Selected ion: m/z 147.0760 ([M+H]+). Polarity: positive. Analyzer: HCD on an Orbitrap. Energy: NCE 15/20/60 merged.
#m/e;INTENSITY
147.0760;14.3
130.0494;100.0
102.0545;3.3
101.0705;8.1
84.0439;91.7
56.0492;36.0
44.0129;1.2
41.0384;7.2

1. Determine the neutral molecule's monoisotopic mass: 146.0691
2. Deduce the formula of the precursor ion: C5H11N2O3+
3. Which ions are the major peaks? 130.0494 C5H8NO3+; 101.0705 C4H9N2O+; 84.0439 C4H6NO+; 56.0492 C3H6N+; 41.0384 C3H5+
4. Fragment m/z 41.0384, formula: C3H5+
5. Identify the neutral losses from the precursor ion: H3N (ammonia) to 130.0494; CH2O2 (formic acid (or H2O + CO)) to 101.0705
6. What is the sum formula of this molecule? C5H10N2O3
7. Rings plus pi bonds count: 2
8. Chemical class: Amino acids, peptides, and analogues
9. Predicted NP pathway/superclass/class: Amino acids and Peptides / Small peptides
10. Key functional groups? carboxylic acid, amide, primary amine
11. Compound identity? glutamine
12. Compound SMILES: NC(=O)CCC(N)C(=O)O
13. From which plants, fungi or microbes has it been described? Caenorhabditis elegans, Homo sapiens, Solanum lycopersicum, Rheum rhabarbarum and others
